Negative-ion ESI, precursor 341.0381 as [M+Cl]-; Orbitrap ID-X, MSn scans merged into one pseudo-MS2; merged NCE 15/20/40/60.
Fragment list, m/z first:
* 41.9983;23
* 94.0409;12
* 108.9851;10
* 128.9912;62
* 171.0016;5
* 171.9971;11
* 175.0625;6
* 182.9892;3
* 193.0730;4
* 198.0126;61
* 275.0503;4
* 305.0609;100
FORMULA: C14H12ClFN4O
NEUTRAL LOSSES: ClH (hydrogen chloride) to 305.0609
GROUPS: amide; benzene ring; aryl fluoride; aryl chloride
SMILES: O=C(NC1CN(c2cnccn2)C1)c1cc(F)cc(Cl)c1
NAME: 3-chloro-5-fluoro-N-[1-(pyrazin-2-yl)azetidin-3-yl]benzamide
